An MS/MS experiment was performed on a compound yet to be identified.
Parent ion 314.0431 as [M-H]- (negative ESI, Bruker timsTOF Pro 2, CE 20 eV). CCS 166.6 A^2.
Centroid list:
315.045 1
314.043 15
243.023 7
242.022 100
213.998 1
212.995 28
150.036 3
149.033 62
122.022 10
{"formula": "C9H12F3N3O4S", "smiles": "CN(C(C)C(=O)O)S(=O)(=O)c1c(C(F)(F)F)cnn1C"}
